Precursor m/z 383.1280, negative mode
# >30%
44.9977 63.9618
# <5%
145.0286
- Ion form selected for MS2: [M+HCOO]-
- Determine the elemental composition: C16H22N2O4S
- Putative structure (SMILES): C(C)(=O)NCC(=O)N1CCC(S(=O)(=O)Cc2ccccc2)CC1
- Which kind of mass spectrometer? Orbitrap ID-X
- Collision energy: NCE 60
